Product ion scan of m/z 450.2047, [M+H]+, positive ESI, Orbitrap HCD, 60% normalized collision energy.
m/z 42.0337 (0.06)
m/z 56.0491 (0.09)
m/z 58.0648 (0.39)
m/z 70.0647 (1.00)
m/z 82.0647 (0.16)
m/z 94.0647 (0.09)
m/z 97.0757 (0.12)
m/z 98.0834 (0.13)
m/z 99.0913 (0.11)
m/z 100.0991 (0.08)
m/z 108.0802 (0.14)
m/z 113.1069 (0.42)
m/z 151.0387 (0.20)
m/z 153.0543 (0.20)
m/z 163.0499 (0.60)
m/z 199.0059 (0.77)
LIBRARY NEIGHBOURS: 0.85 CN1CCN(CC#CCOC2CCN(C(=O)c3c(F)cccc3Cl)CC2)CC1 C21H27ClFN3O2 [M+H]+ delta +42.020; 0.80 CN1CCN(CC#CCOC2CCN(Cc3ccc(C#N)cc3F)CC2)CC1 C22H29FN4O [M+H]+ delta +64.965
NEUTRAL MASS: 449.1984
CANDIDATE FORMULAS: C20H28ClF4N5 (+1.1 ppm), C17H29ClF5N5O (-1.5 ppm), C22H31N3O5S (-2.3 ppm), C13H33FN7O5PS (-2.5 ppm); 83 CHNOPSFCl formulas within 5 ppm
FORMULA: C22H31N3O5S
FRAGMENTS: 199.0059 C8H7O4S+; 113.1069 C6H13N2+; 82.0647 C5H8N+; 70.0647 C4H8N+; 58.0648 C3H8N+
SMILES: CN1CCN(CC#CCOC2CCN(S(=O)(=O)c3ccc4c(c3)OCCO4)CC2)CC1
